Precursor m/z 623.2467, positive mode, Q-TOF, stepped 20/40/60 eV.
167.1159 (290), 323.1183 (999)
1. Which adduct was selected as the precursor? [2M+Na]+
2. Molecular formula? C14H18F2N2O3
3. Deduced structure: CC(C)NC(=O)CC(C)NC(=O)c1c(O)cc(F)cc1F
4. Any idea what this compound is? 3-[(2,4-difluoro-6-hydroxyphenyl)formamido]-N-(propan-2-yl)butanamide
